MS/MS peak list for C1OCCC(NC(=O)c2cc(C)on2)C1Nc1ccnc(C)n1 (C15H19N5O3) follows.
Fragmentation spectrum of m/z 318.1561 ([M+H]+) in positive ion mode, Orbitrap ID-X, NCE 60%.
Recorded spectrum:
<mz>110.0710 83.0488 122.0710 134.0710 136.0868 162.1025 93.0445 235.1187</mz>
<intensity>1000 554 438 401 305 301 250 244</intensity>
<ann>"C5H8N3+" "C5H7O+" "C6H8N3+" "C7H8N3+" "C7H10N3+" "C9H12N3+" "C5H5N2+" "C11H15N4O2+"</ann>
